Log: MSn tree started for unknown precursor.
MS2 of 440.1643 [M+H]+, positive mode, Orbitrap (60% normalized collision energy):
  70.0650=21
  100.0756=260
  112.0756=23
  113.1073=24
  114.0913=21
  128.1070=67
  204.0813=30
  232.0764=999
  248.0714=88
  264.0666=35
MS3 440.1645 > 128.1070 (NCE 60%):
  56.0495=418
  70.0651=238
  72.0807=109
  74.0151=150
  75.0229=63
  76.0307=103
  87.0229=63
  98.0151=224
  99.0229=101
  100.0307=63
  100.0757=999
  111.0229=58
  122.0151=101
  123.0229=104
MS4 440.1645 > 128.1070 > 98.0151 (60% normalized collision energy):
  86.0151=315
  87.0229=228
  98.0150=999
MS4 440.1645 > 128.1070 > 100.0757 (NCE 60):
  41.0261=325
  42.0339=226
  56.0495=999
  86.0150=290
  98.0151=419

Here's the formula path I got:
C23H26N3O4S+ -(C16H12N2O3S)-> C7H14NO+ -(C2H4)-> C5H10NO+
- What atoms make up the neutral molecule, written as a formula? C23H25N3O4S
- Predicted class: Isoquinolones and derivatives
- SMILES: O=c1[nH]c2c(c3ccccc13)Cc1cc(S(=O)(=O)NCCCN3CCOCC3)ccc1-2
